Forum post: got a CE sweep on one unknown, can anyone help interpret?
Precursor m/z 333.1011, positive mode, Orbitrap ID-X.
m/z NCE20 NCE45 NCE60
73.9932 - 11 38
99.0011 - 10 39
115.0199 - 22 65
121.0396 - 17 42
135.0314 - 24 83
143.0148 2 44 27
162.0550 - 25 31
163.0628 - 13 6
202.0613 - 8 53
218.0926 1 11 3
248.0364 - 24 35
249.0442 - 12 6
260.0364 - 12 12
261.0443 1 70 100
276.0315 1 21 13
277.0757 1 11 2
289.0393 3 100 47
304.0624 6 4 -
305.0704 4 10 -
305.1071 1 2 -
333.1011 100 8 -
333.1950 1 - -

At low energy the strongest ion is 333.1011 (C15H17N4O3S+), but at high energy 261.0443 (C11H9N4O2S+) outgrows it.
Q: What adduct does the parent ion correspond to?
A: [M+H]+
Q: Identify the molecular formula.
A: C15H16N4O3S
Q: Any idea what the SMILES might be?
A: CCOc1cccc(-c2nn3c(=O)c(C)nnc3s2)c1OCC
